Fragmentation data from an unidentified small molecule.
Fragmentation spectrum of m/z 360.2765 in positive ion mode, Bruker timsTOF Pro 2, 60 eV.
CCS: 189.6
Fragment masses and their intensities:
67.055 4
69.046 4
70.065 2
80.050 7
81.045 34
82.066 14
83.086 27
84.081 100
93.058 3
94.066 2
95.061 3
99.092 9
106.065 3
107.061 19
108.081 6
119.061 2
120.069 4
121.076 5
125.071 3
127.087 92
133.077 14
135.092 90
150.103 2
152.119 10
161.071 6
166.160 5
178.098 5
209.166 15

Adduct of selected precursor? [M+H]+. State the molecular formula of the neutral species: C20H33N5O. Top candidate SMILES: O=C(NCC1CCCN1C1CCCCC1)N1CCCCC1c1cc[nH]n1.
